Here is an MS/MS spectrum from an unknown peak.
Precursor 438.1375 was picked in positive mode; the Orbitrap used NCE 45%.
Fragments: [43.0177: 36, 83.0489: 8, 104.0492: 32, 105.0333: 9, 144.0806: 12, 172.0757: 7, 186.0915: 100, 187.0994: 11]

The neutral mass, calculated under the [M+H]+ assumption, is 438.1375 - 1.0073 = 437.1302 Da.
formula_candidates=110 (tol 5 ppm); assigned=C24H23NO5S; error=+1.2 ppm; rdbe=14
Consistent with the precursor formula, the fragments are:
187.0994 C12H13NO+, loss of C12H11O4S
186.0915 C12H12NO+, loss of C12H12O4S
172.0757 C11H10NO+, loss of C13H14O4S
144.0806 C10H10N+, loss of C14H14O5S
43.0177 C2H3O+, loss of C22H21NO4S
Compound: Aleglitazar. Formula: C24H23NO5S. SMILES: COC(Cc1ccc(OCCc2nc(-c3ccccc3)oc2C)c2ccsc12)C(=O)O.
